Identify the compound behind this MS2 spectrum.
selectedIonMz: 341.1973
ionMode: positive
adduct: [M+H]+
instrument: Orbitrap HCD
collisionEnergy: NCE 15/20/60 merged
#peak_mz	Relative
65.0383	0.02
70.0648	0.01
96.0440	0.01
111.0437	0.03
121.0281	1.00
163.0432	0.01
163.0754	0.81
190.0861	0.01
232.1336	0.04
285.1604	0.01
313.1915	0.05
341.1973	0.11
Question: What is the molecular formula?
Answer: C19H24N4O2
Question: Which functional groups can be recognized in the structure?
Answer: amide; benzene ring; pyrrolidine
Question: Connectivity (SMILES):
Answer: CC(C)Oc1ccc(C(=O)N2CCC(n3cc(C4CC4)nn3)C2)cc1
